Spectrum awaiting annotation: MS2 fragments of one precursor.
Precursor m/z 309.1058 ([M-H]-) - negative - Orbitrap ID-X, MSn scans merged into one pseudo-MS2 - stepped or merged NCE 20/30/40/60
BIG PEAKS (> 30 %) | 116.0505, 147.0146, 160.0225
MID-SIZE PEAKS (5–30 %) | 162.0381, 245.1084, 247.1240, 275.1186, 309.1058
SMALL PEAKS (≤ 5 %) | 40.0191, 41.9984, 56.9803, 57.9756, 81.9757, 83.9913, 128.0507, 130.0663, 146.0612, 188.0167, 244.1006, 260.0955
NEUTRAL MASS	310.1140
PRECURSOR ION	C18H17N2OS-
FRAGMENTS	160.0225 C9H6NS-; 147.0146 C8H5NS-; 116.0505 C8H6N-
FORMULA	C18H18N2OS
SMILES	Cc1cc(C)cc(NC(=O)CSc2c[nH]c3ccccc23)c1
NAME	N-(3,5-dimethylphenyl)-2-(1H-indol-3-ylsulfanyl)acetamide
